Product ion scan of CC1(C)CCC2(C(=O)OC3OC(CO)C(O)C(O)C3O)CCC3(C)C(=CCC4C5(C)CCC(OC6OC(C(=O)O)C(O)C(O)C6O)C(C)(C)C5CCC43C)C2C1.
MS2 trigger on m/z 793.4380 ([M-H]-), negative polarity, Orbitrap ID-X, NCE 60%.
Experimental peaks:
[57.034]=9
[59.013]=10
[71.014]=17
[72.993]=8
[75.008]=100
[85.029]=78
[87.008]=7
[95.014]=7
[99.008]=9
[113.024]=24
[455.350]=9
